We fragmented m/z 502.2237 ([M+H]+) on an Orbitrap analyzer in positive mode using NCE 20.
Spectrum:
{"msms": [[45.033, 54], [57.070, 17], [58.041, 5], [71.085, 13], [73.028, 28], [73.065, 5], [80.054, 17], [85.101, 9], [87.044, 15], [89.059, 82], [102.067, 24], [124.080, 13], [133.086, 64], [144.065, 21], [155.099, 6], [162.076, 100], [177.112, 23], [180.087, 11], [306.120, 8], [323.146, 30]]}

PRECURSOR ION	C18H36N3O13+
FORMULA	C18H35N3O13
CLASS	Organooxygen compounds / Carbohydrates and carbohydrate conjugates
SMILES	OCC1OC(OC2C(CO)OC(O)C(N)C2O)C(N)C(O)C1OC1OC(CO)C(O)C(O)C1N
NAME	D-Glucosaminide
REPORTED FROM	Mycosphaerella pinodes
